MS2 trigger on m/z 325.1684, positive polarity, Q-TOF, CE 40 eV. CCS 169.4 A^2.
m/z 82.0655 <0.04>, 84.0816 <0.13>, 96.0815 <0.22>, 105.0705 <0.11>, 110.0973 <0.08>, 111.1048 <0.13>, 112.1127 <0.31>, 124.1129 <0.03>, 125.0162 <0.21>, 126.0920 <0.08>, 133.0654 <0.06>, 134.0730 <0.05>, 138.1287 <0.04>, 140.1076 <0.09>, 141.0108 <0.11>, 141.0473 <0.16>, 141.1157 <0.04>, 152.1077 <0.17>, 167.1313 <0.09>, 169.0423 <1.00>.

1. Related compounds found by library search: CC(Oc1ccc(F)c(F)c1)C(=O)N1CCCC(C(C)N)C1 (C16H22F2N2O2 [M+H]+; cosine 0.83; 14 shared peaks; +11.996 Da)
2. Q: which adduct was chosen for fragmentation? [M+H]+
3. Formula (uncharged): C17H25ClN2O2
4. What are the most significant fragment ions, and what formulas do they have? 169.0423 C9H10ClO+; 152.1077 C9H14NO+; 141.0473 C8H10Cl+; 125.0162 C7H6Cl+; 112.1127 C7H14N+; 111.1048 C7H13N+; 96.0815 C6H10N+; 84.0816 C5H10N+
5. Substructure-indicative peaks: 125.0162 = chlorobenzyl; 84.0816 = tetrahydropyridinium (piperidine type)
6. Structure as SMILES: Cc1cc(Cl)ccc1OC(C)C(=O)N1CCCC(C(C)N)C1
7. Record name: 1-[3-(1-aminoethyl)piperidin-1-yl]-2-(4-chloro-2-methylphenoxy)propan-1-one
